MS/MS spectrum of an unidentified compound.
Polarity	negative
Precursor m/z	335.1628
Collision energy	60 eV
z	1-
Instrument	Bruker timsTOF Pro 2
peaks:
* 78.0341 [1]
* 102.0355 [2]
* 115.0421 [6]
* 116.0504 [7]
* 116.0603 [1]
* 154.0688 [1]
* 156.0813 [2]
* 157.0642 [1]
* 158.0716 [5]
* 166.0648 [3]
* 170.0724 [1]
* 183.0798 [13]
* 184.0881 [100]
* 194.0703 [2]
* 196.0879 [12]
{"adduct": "[M-H]-", "formula": "C18H20N6O", "smiles": "Cc1cc(C(=O)N2CCCC2c2nc(-c3ccccc3)n[nH]2)nn1C"}
